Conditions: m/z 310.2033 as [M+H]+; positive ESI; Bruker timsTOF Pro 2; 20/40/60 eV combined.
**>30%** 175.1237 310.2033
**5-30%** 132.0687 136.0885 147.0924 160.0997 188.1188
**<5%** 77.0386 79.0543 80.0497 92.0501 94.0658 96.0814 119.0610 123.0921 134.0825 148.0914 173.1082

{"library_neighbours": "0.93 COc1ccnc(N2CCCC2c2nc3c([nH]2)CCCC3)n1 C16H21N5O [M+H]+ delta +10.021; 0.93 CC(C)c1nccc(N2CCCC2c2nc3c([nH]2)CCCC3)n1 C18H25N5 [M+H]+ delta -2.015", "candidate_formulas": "C15H32FNS2 (0.0 ppm), C18H23N5 (+2.2 ppm), C12H25F2N5O2 (-5.2 ppm), C17H27NO4 (+6.5 ppm), C13H29FN3O2P (-6.9 ppm); 16 CHNOPSFCl formulas within 10 ppm", "formula": "C18H23N5", "precursor_ion": "C18H24N5+", "smiles": "c1cc(N2CCCC2c2nc3c([nH]2)CCCC3)nc(C2CC2)n1"}
